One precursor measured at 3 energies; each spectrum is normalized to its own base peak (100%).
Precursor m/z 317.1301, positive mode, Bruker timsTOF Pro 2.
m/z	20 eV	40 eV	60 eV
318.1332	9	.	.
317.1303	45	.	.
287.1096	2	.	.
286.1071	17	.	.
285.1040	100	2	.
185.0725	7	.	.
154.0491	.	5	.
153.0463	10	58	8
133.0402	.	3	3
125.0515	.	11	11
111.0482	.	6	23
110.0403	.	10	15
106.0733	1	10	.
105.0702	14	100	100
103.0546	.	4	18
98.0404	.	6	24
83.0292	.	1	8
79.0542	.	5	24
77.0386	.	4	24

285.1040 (C16H14FN2O2+) dominates at low energy and 105.0702 (C8H9+) at high energy.
Adduct: [M+H]+
Fragments: 285.1040 C16H14FN2O2+; 153.0463 C7H6FN2O+; 125.0515 C6H6FN2+; 111.0482 C6H6FN+; 110.0403 C6H5FN+; 105.0702 C8H9+; 103.0546 C8H7+; 79.0542 C6H7+
Formula: C17H17FN2O3
Smiles: COC(=O)Nc1cc(NC(=O)Cc2ccc(C)cc2)ccc1F
